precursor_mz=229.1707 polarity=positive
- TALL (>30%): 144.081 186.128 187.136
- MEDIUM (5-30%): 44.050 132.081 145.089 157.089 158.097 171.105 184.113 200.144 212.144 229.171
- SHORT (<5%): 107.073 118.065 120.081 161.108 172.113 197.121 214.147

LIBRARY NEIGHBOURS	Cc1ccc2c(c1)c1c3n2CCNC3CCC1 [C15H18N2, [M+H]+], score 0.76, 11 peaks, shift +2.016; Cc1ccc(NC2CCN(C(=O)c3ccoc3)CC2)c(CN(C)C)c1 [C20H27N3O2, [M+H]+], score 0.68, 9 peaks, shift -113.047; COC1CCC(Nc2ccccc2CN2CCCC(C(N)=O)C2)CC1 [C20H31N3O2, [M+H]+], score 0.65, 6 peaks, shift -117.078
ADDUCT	[M+H]+
NEUTRAL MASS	228.1626
FORMULA	C15H20N2
FRAGMENTS	200.144 C14H18N+, 187.136 C13H17N+, 186.128 C13H16N+, 171.105 C12H13N+, 158.097 C11H12N+, 157.089 C11H11N+, 144.081 C10H10N+, 44.050 C2H6N+
NAME	Vabicaserin
SMILES	c1cc2c3c(c1)C1CCCC1CN3CCNC2
INSTRUMENT	Orbitrap ID-X
COLLISION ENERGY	NCE 45
